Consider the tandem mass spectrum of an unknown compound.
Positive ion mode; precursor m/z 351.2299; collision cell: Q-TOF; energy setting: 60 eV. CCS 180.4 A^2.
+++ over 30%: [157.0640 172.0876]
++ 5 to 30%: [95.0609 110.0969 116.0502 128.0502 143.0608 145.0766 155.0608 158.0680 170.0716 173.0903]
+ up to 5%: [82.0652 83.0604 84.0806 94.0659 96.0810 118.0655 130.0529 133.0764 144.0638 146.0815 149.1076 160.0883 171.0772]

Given [M+H]+, one obtains M = 351.2299 - 1.0073 = 350.2226 Da.
26 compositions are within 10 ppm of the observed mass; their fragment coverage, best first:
C20H26N6 +2.1 ppm, 89%
C17H27FN6O -1.2 ppm, 78%
C17H30N6S -7.5 ppm, 77%
Note: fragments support C20H26N6 best. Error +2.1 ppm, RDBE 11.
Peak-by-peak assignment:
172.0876 C10H10N3+, loss of C10H17N3
170.0716 C10H8N3+, loss of C10H19N3
157.0640 C9H7N3+, loss of C11H20N3
145.0766 C9H9N2+, loss of C11H18N4
110.0969 C7H12N+, loss of C13H15N5
It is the C20H26N6 compound drawn as C(Nc1ncnc2cccc(C)c12)C1CCCN(C)C1c1ccnn1C.
